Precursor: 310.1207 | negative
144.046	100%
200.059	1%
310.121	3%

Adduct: [M-H]-
Candidate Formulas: C16H22ClNO3 (-2.7 ppm), C8H19FN7O3P (+2.8 ppm), C17H17N3O3 (+3.2 ppm), C15H14FN7 (-4.8 ppm); 17 CHNOPSFCl formulas within 5 ppm
Formula: C17H17N3O3
Fragments: 144.046 C9H6NO-
Groups: amide; benzene ring
Smiles: Cc1noc(C)c1CC(=O)NCc1cc(-c2ccccc2)on1
Instrument: Orbitrap ID-X
Collision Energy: NCE 15
